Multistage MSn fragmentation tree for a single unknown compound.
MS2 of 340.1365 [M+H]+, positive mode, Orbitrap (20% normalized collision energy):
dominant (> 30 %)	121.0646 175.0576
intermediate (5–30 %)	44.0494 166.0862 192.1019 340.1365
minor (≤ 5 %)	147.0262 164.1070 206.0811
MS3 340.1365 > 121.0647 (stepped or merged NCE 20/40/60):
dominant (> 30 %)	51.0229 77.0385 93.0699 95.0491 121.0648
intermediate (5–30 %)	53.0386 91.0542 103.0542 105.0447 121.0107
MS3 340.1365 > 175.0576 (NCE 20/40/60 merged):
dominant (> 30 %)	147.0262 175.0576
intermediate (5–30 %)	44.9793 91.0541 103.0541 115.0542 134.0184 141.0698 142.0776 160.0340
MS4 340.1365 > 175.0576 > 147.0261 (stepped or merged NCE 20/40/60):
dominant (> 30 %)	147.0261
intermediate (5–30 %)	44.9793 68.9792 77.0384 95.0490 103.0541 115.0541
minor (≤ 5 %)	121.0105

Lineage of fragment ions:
C20H22NO2S+ -(C12H13NOS)-> C8H9O+
C20H22NO2S+ -(C9H11NO2)-> C11H11S+ -(C2H4)-> C9H7S+
Question: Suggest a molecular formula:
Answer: C20H21NO2S
Question: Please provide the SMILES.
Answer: CC(Cc1csc2ccccc12)NC(=O)C(C)Oc1ccccc1
